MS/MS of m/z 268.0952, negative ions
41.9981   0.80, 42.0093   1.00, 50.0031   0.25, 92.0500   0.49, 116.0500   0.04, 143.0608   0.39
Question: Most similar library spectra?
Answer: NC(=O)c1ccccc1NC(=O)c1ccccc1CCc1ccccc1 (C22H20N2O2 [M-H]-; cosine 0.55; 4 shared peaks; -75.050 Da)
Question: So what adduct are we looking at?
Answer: [M-H]-
Question: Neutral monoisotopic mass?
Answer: 269.1025
Question: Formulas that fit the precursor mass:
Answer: C12H11N7O (-0.1 ppm), C9H20FN3OS2 (-2.6 ppm), C9H12FN7O2 (-4.4 ppm), C11H15N3O5 (+4.9 ppm); 13 CHNOPSFCl formulas within 5 ppm
Question: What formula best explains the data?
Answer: C12H11N7O
Question: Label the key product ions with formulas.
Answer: 143.0608 C9H7N2-, 50.0031 C3N-, 41.9981 CNO-
Question: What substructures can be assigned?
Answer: amide; benzene ring; pyrazole
Question: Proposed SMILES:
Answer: O=C(NCc1nn[nH]n1)c1ccn(-c2ccccc2)n1
Question: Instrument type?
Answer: Orbitrap ID-X
Question: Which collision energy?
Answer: 60% (normalized)
